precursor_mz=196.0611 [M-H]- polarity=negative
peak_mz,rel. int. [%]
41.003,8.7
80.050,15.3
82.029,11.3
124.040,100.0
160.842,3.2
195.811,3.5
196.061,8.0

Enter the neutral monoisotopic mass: 197.0688. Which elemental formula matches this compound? C9H11NO4. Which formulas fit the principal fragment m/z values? 124.040 C6H6NO2-, 82.029 C4H4NO-, 80.050 C5H6N-. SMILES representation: Cc1cc(O)cc(=O)n1CCC(=O)O. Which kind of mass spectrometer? Orbitrap ID-X. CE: stepped or merged NCE 15/20/60.
